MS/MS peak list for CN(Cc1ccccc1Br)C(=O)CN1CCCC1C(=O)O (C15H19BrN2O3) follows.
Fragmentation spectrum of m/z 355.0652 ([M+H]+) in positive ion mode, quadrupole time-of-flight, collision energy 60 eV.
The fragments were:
100.0763 100
70.0657 65
128.0713 25
82.0658 22
168.9659 17
90.0464 5
89.0386 3
